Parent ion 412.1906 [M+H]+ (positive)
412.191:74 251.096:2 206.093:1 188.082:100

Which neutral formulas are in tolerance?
C19H35ClFNOS2 (+0.1 ppm), C10H29ClF2N9O2P (-1.3 ppm), C22H26ClN5O (+1.8 ppm), C21H31FNO2PS (+8.8 ppm); 104 CHNOPSFCl formulas within 10 ppm
Best-fit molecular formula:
C22H26ClN5O
Interpreted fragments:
188.082 C10H10N3O+
Equivalents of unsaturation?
12
Proposed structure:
Cc1cc(C)n2nc(C)c(C(=O)NCC3CCN(c4cc(Cl)ccc4C)C3)c2n1
Instrument:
Bruker timsTOF Pro 2
CE:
20 eV
CCS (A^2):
202.1
